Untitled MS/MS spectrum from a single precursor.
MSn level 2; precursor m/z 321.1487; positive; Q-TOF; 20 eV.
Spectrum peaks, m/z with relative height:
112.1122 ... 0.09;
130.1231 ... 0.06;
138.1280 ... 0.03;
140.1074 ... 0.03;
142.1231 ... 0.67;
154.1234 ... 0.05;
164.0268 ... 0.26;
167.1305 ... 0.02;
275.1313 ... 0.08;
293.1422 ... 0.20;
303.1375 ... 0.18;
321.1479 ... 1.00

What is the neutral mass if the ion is [M+H]+? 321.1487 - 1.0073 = 320.1414 Da.
44 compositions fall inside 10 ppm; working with C16H21ClN4O (+3.2 ppm; RDBE 8).
What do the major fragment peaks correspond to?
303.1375 C16H20ClN4+, loss of water (H2O)
142.1231 C8H16NO+, loss of C8H6ClN3
130.1231 C7H16NO+, loss of C9H6ClN3
112.1122 C7H14N+, loss of C9H8ClN3O
All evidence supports C16H21ClN4O with the connectivity CCC1(CO)CCCN1Cc1cn(-c2ccc(Cl)cc2)nn1.
